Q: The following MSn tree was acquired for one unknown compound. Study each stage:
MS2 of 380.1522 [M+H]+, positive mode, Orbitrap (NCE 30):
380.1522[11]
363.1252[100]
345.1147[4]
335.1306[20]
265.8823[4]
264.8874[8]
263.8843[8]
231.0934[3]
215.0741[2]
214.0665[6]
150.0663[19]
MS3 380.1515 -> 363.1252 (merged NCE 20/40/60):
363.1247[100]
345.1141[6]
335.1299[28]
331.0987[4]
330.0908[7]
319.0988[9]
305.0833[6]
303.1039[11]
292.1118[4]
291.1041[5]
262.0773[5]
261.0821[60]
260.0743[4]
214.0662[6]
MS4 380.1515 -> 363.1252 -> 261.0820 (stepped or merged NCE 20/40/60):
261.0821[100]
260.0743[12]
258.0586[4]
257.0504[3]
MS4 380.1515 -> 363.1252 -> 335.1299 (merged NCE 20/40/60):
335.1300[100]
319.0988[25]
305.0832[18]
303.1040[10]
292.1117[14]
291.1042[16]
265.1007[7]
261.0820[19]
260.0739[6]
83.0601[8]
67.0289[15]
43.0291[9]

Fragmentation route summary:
C20H19FN5O2+ -(H3N)-> C20H16FN4O2+ -(CO)-> C19H16FN4O+
Q: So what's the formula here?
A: C20H18FN5O2
Q: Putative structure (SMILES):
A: COc1cccc(-c2cc(F)ccc2C2Cc3nc(N)nc(C)c3C(=O)N2)n1
Q: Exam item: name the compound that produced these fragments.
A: NVP-HSP990
